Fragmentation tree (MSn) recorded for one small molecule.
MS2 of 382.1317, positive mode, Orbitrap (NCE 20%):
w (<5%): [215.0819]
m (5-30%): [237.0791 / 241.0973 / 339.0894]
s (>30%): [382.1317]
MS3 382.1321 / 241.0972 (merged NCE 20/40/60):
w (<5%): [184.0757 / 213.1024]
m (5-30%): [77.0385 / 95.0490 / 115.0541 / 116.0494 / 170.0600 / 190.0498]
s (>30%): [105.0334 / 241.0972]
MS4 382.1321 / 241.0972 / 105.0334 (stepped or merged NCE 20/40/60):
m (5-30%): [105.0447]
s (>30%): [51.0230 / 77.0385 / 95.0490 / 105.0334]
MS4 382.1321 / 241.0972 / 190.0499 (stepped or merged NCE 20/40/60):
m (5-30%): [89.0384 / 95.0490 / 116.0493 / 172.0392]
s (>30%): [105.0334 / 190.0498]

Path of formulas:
C21H21ClN3O2+, minus C7H8ClN gives C14H13N2O2+
- Note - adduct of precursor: [M+H]+
- What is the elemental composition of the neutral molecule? C21H20ClN3O2
- SMILES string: Cc1ccc(Cl)cc1N1CCN(C(=O)c2cc(-c3ccccc3)on2)CC1
- Exam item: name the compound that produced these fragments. 1-(5-chloro-2-methylphenyl)-4-[(5-phenyl-3-isoxazolyl)carbonyl]piperazine
